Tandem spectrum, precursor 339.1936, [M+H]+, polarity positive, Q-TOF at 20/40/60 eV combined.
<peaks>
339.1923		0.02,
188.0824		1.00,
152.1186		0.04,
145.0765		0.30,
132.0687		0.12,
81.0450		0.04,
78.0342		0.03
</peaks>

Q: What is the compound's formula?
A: C18H22N6O
Q: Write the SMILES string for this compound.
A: c1[nH]ncc1C1CCCCN1C(=O)NCCc1cn2ccccc2n1
